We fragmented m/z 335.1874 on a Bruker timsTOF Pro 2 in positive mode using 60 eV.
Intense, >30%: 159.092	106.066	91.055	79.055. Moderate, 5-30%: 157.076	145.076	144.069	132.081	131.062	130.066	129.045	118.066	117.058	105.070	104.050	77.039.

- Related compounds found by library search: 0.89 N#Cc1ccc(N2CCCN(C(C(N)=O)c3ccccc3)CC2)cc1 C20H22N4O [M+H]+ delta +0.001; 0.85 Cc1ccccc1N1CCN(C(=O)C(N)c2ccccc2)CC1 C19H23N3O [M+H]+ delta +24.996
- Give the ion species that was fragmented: [M+H]+
- State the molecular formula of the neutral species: C20H22N4O
- Best-matching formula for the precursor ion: C20H23N4O+
- Which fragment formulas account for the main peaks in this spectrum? 106.066 C7H8N+; 91.055 C7H7+; 79.055 C6H7+
- Identify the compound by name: 2-[4-(2-cyanophenyl)-1,4-diazepan-1-yl]-2-phenylacetamide
- In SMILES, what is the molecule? N#Cc1ccccc1N1CCCN(C(C(N)=O)c2ccccc2)CC1
